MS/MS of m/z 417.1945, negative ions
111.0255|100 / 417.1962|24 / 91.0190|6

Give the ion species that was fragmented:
[M-H]-
Uncharged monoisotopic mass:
418.2016
What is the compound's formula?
C21H27FN4O4
Inferred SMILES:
COCCN1C(=O)CC(CNC(=O)c2c(O)cccc2F)C1c1cnn(C(C)C)c1
Instrument:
Bruker timsTOF Pro 2
Collision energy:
40 eV
CCS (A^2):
196.4
